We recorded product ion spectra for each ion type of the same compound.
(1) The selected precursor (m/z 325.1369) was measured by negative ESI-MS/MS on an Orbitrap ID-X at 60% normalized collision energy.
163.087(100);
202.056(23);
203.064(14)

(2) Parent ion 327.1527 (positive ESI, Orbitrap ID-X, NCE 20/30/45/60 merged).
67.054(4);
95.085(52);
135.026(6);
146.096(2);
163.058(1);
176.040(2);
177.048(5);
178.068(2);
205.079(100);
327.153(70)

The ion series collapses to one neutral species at 326.1442 from 325.1369 as [M-H]-, 326.1454 from 327.1527 as [M+H]+.
Q: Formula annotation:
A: C19H22N2OS
Q: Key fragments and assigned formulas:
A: from the [M-H]- precursor, 203.064 C11H11N2S-; 202.056 C11H10N2S-
Q: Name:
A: N-[4-(4-ethylphenyl)-1,3-thiazol-2-yl]bicyclo[2.2.1]heptane-2-carboxamide
Q: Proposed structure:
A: CCc1ccc(-c2csc(NC(=O)C3CC4CCC3C4)n2)cc1
